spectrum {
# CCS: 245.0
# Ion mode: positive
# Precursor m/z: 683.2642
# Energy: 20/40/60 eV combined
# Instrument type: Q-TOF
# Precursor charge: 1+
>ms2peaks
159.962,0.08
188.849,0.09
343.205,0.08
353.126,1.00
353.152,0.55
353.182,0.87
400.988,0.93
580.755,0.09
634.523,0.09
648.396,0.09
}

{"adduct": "[2M+Na]+", "formula": "C18H19FN2O3"}
